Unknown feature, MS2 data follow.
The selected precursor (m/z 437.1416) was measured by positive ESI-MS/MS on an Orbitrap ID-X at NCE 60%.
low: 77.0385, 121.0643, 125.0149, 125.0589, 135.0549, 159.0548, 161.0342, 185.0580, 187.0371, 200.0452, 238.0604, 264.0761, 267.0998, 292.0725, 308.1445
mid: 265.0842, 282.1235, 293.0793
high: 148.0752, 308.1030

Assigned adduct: [M+H]+. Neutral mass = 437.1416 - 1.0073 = 436.1343 Da.
Formula: C23H18F2N4O3, -0.9 ppm, RDBE 16 (one of 126 candidates at 5 ppm).
Fragment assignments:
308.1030 C17H14N3O3+, loss of C6H5F2N
293.0793 C16H11N3O3+, loss of C7H8F2N
282.1235 C16H16N3O2+, loss of C7H3F2NO
The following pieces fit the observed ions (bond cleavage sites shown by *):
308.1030 *C(=O)Nc1ccc2nc(C)n(-c3ccc(OC)cc3)c(=O)c2c1
282.1235 *Nc1ccc2nc(C)n(-c3ccc(OC)cc3)c(=O)c2c1
In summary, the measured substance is COc1ccc(-n2c(C)nc3ccc(NC(=O)Nc4cc(F)ccc4F)cc3c2=O)cc1, of composition C23H18F2N4O3.
